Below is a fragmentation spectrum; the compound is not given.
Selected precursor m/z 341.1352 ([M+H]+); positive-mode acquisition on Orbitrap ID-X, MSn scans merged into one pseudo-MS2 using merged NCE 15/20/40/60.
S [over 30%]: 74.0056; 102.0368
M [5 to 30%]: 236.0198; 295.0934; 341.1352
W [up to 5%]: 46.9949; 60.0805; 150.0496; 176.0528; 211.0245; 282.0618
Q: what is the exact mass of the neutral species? 340.1279
Any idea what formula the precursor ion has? C16H25N2O2S2+
Which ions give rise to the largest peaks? 295.0934 C14H19N2OS2+, 102.0368 C4H8NS+, 74.0056 C2H4NS+
What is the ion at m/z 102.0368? C4H8NS+
What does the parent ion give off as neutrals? C2H6O (ethanol) to 295.0934
Which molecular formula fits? C16H24N2O2S2
How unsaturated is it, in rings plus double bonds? 6
Functional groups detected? ester; thiophene
Give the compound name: ethyl 2-({[ethyl(methyl)amino]carbothioyl}amino)-4-methyl-4,5,6,7-tetrahydro-1-benzothiophene-3-carboxylate
Canonical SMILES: CCOC(=O)c1c(NC(=S)N(C)CC)sc2c1C(C)CCC2
